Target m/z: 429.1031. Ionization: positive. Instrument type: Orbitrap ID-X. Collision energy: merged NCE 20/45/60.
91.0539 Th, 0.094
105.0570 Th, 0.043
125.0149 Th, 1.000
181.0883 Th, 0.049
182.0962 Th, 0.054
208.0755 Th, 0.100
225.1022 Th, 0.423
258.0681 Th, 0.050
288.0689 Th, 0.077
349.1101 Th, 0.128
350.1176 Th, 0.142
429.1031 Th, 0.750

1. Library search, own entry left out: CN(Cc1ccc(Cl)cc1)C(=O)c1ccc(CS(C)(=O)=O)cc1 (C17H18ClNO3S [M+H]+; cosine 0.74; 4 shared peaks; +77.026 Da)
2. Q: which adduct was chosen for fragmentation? [M+H]+
3. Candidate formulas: C22H21ClN2O3S (-0.7 ppm), C14H23Cl2FN6O2S (-1.4 ppm), C22H18ClF5O (-1.9 ppm); 143 CHNOPSFCl formulas within 5 ppm
4. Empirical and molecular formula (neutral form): C22H21ClN2O3S
5. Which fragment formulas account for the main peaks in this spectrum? 350.1176 C21H19ClN2O+, 225.1022 C14H13N2O+, 125.0149 C7H6Cl+
6. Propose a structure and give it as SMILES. CS(=O)(=O)N(Cc1ccc(C(=O)NCc2ccccc2Cl)cc1)c1ccccc1
